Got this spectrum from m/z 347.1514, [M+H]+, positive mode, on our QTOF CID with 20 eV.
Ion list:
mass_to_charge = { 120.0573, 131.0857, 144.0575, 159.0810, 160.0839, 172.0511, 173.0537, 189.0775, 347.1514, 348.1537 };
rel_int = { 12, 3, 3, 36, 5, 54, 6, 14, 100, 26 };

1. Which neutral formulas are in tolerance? C16H27Cl2F3 (-0.2 ppm), C20H18N4O2 (+3.3 ppm), C17H22N4O2S (-6.4 ppm), C11H26N2O8S (+9.1 ppm); 70 CHNOPSFCl formulas within 10 ppm
2. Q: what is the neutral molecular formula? C20H18N4O2
3. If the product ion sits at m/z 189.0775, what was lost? C11H10O
4. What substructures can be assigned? amide, benzene ring, alkyne
5. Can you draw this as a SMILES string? C(C#C)Oc1ccc(CCNC(=O)c2cccc(-n3cncn3)c2)cc1
6. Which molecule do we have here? N-{2-[4-(prop-2-yn-1-yloxy)phenyl]ethyl}-3-(1H-1,2,4-triazol-1-yl)benzamide
